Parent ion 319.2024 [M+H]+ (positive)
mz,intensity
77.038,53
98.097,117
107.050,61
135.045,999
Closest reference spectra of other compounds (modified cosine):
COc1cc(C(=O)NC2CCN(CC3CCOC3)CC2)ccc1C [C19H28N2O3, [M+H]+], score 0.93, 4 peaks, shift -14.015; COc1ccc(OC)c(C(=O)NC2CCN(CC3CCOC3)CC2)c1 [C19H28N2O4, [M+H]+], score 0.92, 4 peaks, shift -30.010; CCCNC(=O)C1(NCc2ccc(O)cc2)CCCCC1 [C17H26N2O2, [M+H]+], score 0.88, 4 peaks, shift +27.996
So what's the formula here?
C18H26N2O3
Q: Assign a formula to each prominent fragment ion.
135.045 C8H7O2+; 107.050 C7H7O+; 98.097 C6H12N+
What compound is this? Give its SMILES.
COc1ccc(C(=O)NC2CCN(CC3CCOC3)CC2)cc1
Title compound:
4-methoxy-N-{1-[(oxolan-3-yl)methyl]piperidin-4-yl}benzamide
Which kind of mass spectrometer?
Bruker timsTOF Pro 2
Energy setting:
40 eV
Collision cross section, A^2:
180.7
